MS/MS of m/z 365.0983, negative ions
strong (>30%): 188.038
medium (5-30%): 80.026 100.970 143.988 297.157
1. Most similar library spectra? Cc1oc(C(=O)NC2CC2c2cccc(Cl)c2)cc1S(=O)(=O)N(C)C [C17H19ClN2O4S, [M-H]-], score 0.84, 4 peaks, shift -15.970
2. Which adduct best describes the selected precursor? [M-H]-
3. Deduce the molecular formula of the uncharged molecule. C17H19FN2O4S
4. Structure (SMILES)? Cc1oc(C(=O)Nc2ccc(C3CC3)c(F)c2)cc1S(=O)(=O)N(C)C
5. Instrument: Bruker timsTOF Pro 2
6. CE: 40 eV
7. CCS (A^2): 199.1
